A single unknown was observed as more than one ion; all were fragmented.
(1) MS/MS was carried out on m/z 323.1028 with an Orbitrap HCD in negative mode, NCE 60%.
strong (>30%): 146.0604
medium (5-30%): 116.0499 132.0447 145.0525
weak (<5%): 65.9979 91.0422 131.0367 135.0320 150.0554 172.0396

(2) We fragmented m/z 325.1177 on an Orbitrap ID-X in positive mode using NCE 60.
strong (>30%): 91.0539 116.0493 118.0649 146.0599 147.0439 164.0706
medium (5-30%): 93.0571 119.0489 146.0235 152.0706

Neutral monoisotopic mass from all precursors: 324.1101 from 323.1028 as [M-H]-; 324.1104 from 325.1177 as [M+H]+.
Composition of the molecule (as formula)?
C18H16N2O4
What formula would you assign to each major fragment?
from the [M+H]+ precursor, 164.0706 C9H10NO2+; 147.0439 C9H7O2+; 118.0649 C8H8N+; 116.0493 C8H6N+; 91.0539 C7H7+
Which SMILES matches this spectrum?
COC(=O)c1cccc(NC(=O)Cc2noc3ccc(C)cc23)c1
Proper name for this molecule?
methyl 3-{[(5-methyl-1,2-benzisoxazol-3-yl)acetyl]amino}benzoate
